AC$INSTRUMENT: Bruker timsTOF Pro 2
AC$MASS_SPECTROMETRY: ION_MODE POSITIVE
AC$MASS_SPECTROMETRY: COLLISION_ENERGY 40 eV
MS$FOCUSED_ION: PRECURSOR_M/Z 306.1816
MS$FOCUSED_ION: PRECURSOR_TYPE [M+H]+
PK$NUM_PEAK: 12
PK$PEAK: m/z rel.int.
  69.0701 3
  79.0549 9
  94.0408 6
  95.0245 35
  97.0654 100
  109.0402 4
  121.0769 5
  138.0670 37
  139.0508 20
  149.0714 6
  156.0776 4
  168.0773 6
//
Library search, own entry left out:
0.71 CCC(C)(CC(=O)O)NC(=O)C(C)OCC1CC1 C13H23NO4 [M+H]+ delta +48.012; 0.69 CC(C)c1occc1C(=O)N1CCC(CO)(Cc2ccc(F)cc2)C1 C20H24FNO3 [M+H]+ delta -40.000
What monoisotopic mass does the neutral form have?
305.1739
Formula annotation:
C16H23N3O3
What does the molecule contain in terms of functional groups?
amide; morpholine; pyrazole
Structure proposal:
O=C(c1ccnn1C1CCC1)N1CCOC2(CCCOC2)C1
